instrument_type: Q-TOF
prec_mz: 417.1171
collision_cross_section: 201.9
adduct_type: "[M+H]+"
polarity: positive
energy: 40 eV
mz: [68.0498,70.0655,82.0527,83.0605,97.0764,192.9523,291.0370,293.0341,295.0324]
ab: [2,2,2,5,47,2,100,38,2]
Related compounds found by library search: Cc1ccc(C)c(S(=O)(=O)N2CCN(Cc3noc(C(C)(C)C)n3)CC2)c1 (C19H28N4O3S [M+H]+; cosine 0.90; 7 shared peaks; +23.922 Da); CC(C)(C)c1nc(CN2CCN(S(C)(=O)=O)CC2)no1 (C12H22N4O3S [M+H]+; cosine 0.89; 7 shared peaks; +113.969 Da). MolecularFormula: C17H22ClFN4O3S. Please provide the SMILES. CC(C)(C)c1nc(CN2CCN(S(=O)(=O)c3ccc(F)c(Cl)c3)CC2)no1.
